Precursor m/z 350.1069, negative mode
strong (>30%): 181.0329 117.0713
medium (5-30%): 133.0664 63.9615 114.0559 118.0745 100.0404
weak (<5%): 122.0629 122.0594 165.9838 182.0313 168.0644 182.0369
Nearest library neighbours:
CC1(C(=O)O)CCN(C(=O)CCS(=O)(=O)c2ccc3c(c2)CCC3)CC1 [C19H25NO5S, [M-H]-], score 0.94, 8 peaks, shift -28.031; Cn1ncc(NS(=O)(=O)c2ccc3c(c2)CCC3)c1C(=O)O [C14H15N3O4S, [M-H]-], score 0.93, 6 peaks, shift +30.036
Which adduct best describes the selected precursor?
[M-H]-
Candidate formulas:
C13H17F4N5S (+0.3 ppm), C17H21NO5S (+0.4 ppm), C14H22FNO6S (-2.9 ppm), C17H22ClN3OS (-8.6 ppm); 79 CHNOPSFCl formulas within 10 ppm
Empirical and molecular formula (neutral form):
C17H21NO5S
Fragment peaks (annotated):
181.0329 C9H9O2S-, 117.0713 C9H9-, 114.0559 C5H8NO2-, 100.0404 C4H6NO2-, 63.9615 O2S-
Does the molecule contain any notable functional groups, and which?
carboxylic acid; amide; sulfone; benzene ring; pyrrolidine
Assigned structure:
O=C(O)C1CCCN1C(=O)CCS(=O)(=O)c1ccc2c(c1)CCC2
Instrument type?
Bruker timsTOF Pro 2
Which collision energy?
60 eV
Collision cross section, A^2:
176.2
